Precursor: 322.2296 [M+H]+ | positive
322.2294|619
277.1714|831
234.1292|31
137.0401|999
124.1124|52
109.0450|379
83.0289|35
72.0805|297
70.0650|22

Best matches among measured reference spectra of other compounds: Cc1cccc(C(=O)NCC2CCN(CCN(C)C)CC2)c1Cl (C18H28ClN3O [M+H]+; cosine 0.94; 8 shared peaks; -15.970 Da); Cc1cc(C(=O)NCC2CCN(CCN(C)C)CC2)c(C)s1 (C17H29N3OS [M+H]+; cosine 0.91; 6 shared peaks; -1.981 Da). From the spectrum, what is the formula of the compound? C18H28FN3O. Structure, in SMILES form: Cc1cc(F)ccc1C(=O)NCC1CCN(CCN(C)C)CC1. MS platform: Bruker timsTOF Pro 2. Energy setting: stepped 20/40/60 eV. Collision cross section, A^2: 177.4.
